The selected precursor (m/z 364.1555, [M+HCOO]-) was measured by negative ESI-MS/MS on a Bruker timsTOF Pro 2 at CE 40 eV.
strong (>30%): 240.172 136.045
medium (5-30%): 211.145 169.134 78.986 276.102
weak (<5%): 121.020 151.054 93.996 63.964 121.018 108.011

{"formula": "C13H25N3O4S", "smiles": "CC(C)N(CCCNC(=O)C1CCC(=O)NC1)S(C)(=O)=O", "name": "6-oxo-N-{3-[N-(propan-2-yl)methanesulfonamido]propyl}piperidine-3-carboxamide"}
